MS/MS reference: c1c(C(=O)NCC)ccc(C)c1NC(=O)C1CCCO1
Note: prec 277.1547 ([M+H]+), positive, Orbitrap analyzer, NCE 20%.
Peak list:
High, 30-100%	71.049; 179.118; 232.097; 277.155
Mid, 5-30%	108.081
